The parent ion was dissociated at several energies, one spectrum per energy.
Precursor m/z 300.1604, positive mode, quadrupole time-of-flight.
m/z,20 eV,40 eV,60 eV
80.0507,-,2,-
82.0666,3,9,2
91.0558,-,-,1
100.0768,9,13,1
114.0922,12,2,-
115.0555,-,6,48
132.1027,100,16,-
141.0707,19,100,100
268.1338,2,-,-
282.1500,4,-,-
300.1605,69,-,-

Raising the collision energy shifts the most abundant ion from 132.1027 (C6H14NO2+) to 141.0707 (C11H9+).
{"adduct": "[M+H]+", "fragments": "141.0707 C11H9+; 132.1027 C6H14NO2+; 114.0922 C6H12NO+; 100.0768 C5H10NO+", "formula": "C18H21NO3", "smiles": "COC1CC(CO)N(C(=O)Cc2cccc3ccccc23)C1"}
